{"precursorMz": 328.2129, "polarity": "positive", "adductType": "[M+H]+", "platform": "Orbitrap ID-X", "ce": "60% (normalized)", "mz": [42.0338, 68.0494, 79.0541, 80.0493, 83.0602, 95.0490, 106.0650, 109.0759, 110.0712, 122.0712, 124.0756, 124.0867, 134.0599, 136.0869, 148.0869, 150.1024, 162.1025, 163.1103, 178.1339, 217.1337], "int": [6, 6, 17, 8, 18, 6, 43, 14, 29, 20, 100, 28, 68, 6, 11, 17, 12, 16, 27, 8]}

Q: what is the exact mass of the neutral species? 327.2059
Lost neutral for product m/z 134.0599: C10H18N4
Write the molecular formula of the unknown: C18H25N5O
How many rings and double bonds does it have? 9
Canonical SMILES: CCc1cncc(C(=O)NC2CCCN(c3cc(C)nn3C)C2)c1
